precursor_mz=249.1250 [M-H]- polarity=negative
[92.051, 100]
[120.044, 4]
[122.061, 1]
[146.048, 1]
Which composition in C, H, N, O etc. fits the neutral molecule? C13H18N2O3. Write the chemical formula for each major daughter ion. 120.044 C7H6NO-, 92.051 C6H6N-. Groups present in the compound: carboxylic acid, amide, pyridine. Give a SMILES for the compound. Cc1cncc(C(=O)NC(CC(C)C)C(=O)O)c1. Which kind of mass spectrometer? Bruker timsTOF Pro 2. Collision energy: 40 eV. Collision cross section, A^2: 165.2.
